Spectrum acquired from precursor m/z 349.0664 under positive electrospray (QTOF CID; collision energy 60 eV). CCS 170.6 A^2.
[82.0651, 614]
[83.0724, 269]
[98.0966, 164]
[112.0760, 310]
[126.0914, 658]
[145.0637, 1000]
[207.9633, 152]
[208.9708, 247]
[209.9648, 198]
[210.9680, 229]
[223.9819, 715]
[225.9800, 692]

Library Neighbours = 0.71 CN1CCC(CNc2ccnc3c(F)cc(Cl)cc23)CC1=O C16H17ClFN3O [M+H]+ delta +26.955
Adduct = [M+H]+
Neutral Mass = 348.0586
Formula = C15H17BrN4O
Smiles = CN1CCC(CNc2ccnc3cc(Br)cnc23)CC1=O
